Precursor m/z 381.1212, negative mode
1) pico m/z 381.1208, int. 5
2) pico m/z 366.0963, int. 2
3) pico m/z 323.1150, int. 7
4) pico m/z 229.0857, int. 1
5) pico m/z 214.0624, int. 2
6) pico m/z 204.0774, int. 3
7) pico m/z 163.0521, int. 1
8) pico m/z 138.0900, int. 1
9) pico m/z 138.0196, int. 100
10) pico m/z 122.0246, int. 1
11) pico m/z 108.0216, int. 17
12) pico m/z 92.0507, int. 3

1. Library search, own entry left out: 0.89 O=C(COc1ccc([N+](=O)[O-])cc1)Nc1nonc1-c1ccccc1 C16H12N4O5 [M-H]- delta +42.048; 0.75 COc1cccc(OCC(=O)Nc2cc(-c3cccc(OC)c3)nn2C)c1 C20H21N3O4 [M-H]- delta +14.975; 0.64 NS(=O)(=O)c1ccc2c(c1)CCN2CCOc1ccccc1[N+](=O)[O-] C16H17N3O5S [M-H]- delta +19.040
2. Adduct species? [M-H]-
3. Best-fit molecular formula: C19H18N4O5
4. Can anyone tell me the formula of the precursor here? C19H17N4O5-
5. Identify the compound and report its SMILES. Cc1c(NC(=O)COc2ccc([N+](=O)[O-])cc2)c(=O)n(-c2ccccc2)n1C
6. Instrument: Bruker timsTOF Pro 2
7. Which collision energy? stepped 20/40/60 eV
8. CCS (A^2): 196.6
